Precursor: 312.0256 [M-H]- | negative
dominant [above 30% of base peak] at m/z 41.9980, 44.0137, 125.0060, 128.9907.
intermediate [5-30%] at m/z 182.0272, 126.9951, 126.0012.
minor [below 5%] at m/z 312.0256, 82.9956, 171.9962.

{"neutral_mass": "313.0340", "formula": "C14H13ClFNO2S", "fragments": "125.0060 C6H5OS-; 44.0137 CH2NO-; 41.9980 CNO-", "diagnostic_ions": "41.9980 = cyanate", "smiles": "O=C(NCCC(O)c1cccs1)c1c(F)cccc1Cl", "instrument": "Orbitrap ID-X", "collision_energy": "20% (normalized)"}
